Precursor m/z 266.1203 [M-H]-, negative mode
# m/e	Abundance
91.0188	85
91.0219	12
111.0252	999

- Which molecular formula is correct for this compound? C14H18FNO3
- Note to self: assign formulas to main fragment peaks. 111.0252 C6H4FO-; 91.0188 C6H3O-
- Connectivity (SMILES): CC(C(=O)O)N1CCC(Oc2ccc(F)cc2)CC1
- Instrument: Bruker timsTOF Pro 2
- CE: 40 eV
- CCS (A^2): 170.4
